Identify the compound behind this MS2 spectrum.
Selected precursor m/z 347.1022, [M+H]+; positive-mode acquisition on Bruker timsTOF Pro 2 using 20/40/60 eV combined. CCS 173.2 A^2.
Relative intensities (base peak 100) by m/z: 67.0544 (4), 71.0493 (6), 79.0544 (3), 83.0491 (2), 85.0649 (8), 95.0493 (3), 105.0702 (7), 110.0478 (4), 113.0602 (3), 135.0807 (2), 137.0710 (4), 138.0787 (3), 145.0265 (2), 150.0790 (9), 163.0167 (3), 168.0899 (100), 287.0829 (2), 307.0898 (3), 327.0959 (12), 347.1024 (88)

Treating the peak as [M+H]+ leaves a neutral of 347.1022 - 1.0073 = 346.0949 Da.
101 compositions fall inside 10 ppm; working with C15H14F4N2O3 (+2.5 ppm; RDBE 8).
Product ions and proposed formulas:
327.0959 C15H14F3N2O3+, loss of hydrogen fluoride (FH)
150.0790 C8H10N2O+, loss of C7H5F4O2
137.0710 C7H9N2O+, loss of C8H6F4O2
110.0478 C5H6N2O+, loss of C10H9F4O2
85.0649 C5H9O+, loss of C10H6F4N2O2
71.0493 C4H7O+, loss of C11H8F4N2O2
67.0544 C5H7+, loss of C10H8F4N2O3
Candidate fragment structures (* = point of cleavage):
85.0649 *C1CCCOC1
71.0493 *CCCOC*
We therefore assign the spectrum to C1CCOCC1c1nnc(COc2ccc(F)c(C(F)(F)F)c2)o1, a compound of formula C15H14F4N2O3.
